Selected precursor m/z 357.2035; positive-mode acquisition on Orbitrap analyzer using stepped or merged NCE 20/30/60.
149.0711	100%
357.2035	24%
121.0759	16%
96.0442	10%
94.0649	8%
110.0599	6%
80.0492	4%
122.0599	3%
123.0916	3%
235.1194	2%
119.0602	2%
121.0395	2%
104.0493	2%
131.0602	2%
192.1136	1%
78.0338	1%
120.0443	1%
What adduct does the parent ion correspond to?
[M+H]+
Candidate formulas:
C20H27F3O2 (-0.3 ppm), C18H24N6O2 (+0.4 ppm), C15H28ClF3N4 (+2.1 ppm); 24 CHNOPSFCl formulas within 5 ppm
Give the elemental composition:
C18H24N6O2
Peak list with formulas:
149.0711 C8H9N2O+; 121.0759 C7H9N2+; 96.0442 C5H6NO+
Assigned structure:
CN(C)c1ncccc1C(=O)NCC1CCC(c2nc(C3CC3)n[nH]2)O1
